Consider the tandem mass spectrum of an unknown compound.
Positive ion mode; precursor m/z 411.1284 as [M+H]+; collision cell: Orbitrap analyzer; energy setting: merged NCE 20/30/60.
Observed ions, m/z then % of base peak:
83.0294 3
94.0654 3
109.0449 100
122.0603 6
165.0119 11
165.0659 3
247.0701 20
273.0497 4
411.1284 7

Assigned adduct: [M+H]+. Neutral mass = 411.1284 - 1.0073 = 410.1211 Da.
Exam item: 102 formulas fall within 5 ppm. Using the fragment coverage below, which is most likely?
C21H19FN4O2S -0.4 ppm, 100%
C15H18F4N4O5 -0.5 ppm, 100%
C11H17F3N10O2S +0.6 ppm, 100%
C16H22F3N2O5P -1.8 ppm, 100%
Coverage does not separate C21H19FN4O2S from C15H18F4N4O5; the formula is C21H19FN4O2S (-0.4 ppm, RDBE 14).
Fragment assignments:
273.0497 C14H10FN2OS+, loss of C7H10N2O
247.0701 C13H12FN2S+, loss of C8H8N2O2
165.0659 C8H9N2O2+, loss of C13H11FN2S
165.0119 C7H5N2OS+, loss of C14H15FN2O
122.0603 C7H8NO+, loss of C14H12FN3OS
109.0449 C7H6F+, loss of C14H14N4O2S; fluorobenzyl
94.0654 C6H8N+, loss of C15H12FN3O2S
Q: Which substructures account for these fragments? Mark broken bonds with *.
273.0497 *C(=O)c1cc2c(C)nn(Cc3ccc(F)cc3)c2s1
247.0701 *c1cc2c(C)nn(Cc3ccc(F)cc3)c2s1
165.0659 *C(=O)NCCc1ccc(=O)[nH]c1
165.0119 *C(=O)c1cc2c(C)nn(*)c2s1
Verdict: Cc1nn(Cc2ccc(F)cc2)c2sc(C(=O)NCCc3ccc(=O)[nH]c3)cc12 (formula C21H19FN4O2S).
